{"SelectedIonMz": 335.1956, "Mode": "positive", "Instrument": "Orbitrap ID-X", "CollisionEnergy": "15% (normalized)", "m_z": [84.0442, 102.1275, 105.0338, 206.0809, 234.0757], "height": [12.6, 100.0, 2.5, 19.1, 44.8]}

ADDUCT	[M+H]+
FORMULA	C18H26N2O4
FRAGMENTS	234.0757 C12H12NO4+, 206.0809 C11H12NO3+, 102.1275 C6H16N+
RDBE	7
CLASS	Carboxylic acids and derivatives / Amino acids, peptides, and analogues
SMILES	CCCN(CCC)C(=O)C(CCC(=O)O)NC(=O)c1ccccc1
NAME	proglumide
